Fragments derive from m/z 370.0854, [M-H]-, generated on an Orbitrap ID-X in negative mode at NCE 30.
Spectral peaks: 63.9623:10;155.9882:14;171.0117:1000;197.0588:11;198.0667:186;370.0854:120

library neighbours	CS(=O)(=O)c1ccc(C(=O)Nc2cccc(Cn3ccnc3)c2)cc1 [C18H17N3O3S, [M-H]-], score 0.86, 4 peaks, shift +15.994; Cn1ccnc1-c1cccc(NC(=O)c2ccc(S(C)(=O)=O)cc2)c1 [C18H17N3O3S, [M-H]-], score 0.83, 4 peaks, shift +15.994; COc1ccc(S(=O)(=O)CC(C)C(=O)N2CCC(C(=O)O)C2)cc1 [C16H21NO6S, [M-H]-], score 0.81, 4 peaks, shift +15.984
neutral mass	371.0940
formula	C18H17N3O4S
class	Benzenesulfonamides
smiles	c1cc(O)ccc1Nc1ncccc1NS(=O)(=O)c1ccc(OC)cc1
